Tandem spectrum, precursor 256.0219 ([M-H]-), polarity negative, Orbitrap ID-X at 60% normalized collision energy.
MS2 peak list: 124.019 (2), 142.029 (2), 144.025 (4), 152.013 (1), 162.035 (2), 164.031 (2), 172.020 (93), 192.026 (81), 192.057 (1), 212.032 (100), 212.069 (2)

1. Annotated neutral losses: CO2 (carbon dioxide) to 212.032
2. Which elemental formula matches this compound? C11H6F3NO3
3. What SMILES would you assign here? O=C(O)c1c[nH]c2c(C(F)(F)F)cccc2c1=O
